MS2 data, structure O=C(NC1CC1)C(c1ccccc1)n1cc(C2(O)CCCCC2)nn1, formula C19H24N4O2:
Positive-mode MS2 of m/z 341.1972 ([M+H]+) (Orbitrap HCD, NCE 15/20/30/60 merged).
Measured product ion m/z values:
mz,intensity
67.0540,7
79.0539,22
91.0540,41
103.0541,39
106.0649,5
117.0697,5
128.0619,22
129.0698,42
131.0491,9
141.0698,4
145.0648,4
146.0964,100
165.0700,5
167.0857,4
174.0914,24
195.1169,11
210.1281,8
212.1436,87
295.1808,4
341.1961,6
